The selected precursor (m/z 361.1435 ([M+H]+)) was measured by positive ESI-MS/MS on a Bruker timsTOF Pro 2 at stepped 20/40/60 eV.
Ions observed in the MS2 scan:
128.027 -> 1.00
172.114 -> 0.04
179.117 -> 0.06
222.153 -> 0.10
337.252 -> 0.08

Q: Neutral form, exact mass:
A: 360.1353
Q: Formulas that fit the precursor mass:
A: C18H21ClN4O2 (+2.6 ppm), C13H22Cl2N8 (+4.9 ppm), C12H26Cl2N4O4 (+8.6 ppm); 91 CHNOPSFCl formulas within 10 ppm
Q: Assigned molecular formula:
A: C18H21ClN4O2
Q: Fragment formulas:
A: 179.117 C10H15N2O+; 128.027 C6H7ClN+
Q: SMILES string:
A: CN(Cc1cc(Cl)cn1C)C(=O)C1CCCN1C(=O)c1ccccn1
